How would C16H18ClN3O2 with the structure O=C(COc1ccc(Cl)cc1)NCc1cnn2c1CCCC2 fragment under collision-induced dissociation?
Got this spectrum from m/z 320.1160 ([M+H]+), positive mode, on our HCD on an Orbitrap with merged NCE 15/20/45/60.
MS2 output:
major (> 30 %)	135.0914 [C8H11N2+] 320.1157 [C16H19ClN3O2+]
moderate (5–30 %)	107.0602 [C6H7N2+] 123.0914 [C7H11N2+] 150.1026 [C8H12N3+]
minor (≤ 5 %)	133.0759 [C8H9N2+] 134.0838 [C8H10N2+]
